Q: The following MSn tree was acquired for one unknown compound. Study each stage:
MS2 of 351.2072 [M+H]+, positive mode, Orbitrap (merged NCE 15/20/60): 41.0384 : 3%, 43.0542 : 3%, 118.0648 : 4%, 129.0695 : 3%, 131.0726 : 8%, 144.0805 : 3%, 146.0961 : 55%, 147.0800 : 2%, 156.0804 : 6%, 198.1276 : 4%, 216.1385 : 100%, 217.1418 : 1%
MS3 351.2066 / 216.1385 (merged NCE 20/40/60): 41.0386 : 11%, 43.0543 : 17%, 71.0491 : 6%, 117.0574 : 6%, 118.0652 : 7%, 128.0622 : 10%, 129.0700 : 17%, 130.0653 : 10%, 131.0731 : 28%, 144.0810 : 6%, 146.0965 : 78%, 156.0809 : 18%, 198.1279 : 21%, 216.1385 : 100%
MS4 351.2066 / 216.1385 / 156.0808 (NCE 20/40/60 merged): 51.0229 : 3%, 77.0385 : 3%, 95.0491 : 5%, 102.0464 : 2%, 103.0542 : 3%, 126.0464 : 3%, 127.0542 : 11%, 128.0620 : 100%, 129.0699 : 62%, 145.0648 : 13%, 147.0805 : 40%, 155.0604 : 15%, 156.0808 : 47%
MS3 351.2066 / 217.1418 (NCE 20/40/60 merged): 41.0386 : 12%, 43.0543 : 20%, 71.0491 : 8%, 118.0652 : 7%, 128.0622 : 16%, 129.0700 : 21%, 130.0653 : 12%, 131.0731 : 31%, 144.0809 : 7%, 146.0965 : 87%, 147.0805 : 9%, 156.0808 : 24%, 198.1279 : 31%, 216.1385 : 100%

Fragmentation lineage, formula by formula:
C22H27N2O2+, minus C8H9NO gives C14H18NO+, minus C3H8O gives C11H10N+
1. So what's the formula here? C22H26N2O2
2. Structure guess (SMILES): CC(=O)N(c1ccccc1)C1CC(C)N(C(=O)C(C)C)c2ccccc21
